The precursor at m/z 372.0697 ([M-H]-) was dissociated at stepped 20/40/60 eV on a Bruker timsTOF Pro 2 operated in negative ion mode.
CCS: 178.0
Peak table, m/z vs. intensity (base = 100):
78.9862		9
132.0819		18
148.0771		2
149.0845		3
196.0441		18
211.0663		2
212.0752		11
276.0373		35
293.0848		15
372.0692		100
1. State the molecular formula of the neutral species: C14H19N3O5S2
2. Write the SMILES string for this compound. Cc1conc1NS(=O)(=O)c1c(C)cc(C)c(NS(C)(=O)=O)c1C
